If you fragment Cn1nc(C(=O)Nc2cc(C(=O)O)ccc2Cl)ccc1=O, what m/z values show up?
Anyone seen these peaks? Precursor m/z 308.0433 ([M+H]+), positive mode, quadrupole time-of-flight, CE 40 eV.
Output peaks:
>30%: 95.013, 109.040, 137.035, 170.001
5-30%: 94.005, 109.028, 126.012
